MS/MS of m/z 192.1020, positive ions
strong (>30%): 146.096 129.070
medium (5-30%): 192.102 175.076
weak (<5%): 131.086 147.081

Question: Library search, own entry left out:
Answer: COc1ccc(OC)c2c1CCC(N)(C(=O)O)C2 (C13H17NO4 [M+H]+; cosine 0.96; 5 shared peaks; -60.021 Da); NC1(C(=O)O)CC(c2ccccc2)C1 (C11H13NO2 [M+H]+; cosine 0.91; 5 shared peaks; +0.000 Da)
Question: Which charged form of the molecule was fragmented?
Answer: [M+H]+
Question: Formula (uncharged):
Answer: C11H13NO2
Question: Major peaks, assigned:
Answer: 175.076 C11H11O2+; 146.096 C10H12N+; 129.070 C10H9+
Question: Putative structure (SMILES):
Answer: NC1(C(=O)O)CCc2ccccc2C1
Question: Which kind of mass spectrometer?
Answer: Orbitrap ID-X
Question: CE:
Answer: NCE 20%
